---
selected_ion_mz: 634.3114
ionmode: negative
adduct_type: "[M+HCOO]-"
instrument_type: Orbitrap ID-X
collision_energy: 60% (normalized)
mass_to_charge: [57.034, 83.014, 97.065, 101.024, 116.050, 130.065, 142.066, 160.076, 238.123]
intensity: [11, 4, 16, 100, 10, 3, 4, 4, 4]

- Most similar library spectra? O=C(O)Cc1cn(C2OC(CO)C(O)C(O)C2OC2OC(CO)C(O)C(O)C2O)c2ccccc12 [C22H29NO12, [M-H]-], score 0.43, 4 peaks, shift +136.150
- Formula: C34H43N3O6
- Top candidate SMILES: C1C(=O)C23C(=O)NC(Cc4c[nH]c5ccccc45)C2C(C)=C(C)C(O)C3C=CCC(C)C=C(C)C(O)C(O)C1NC(C)=O
